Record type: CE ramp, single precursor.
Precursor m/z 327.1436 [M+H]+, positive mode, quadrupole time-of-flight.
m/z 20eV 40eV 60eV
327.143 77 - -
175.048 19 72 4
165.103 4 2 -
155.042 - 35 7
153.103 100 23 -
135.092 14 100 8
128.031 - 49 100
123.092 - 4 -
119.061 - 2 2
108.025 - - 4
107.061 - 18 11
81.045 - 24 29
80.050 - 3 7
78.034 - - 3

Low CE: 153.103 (C8H13N2O+) most intense. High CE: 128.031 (C6H4F2N+) most intense.
Q: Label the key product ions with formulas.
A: 175.048 C7H6F3N2+; 153.103 C8H13N2O+; 135.092 C8H11N2+; 128.031 C6H4F2N+; 107.061 C6H7N2+; 81.045 C4H5N2+
Q: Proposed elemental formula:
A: C15H17F3N4O
Q: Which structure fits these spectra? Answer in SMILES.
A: c1(C(F)(F)F)cccnc1NCC1CCCOC1c1ccn[nH]1
